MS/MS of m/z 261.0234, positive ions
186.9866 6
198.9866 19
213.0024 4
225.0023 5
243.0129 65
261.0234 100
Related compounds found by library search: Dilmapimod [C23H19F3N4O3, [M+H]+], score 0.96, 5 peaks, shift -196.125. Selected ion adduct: [M+H]+. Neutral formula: C9H13BrN2O2. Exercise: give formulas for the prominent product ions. 243.0129 C9H12BrN2O+; 225.0023 C9H10BrN2+; 213.0024 C8H10BrN2+; 198.9866 C7H8BrN2+; 186.9866 C6H8BrN2+. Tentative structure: Cc1nc(NC(CO)CO)ccc1Br. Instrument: Orbitrap ID-X. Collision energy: 20% (normalized).
